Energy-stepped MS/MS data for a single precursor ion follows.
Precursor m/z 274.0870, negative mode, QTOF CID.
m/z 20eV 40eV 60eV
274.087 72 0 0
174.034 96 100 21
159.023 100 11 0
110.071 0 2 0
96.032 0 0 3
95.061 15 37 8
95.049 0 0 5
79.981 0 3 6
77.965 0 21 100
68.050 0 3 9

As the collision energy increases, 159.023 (C5H7N2O2S-) gives way to 77.965 (NO2S-) as the dominant ion.
Adduct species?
[M-H]-
Assign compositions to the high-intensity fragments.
174.034 C5H8N3O2S-, 159.023 C5H7N2O2S-, 95.061 C5H7N2-, 77.965 NO2S-
What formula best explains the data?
C10H17N3O4S
Can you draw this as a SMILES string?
Cc1cnn(C)c1S(=O)(=O)NC(C(=O)O)C(C)C
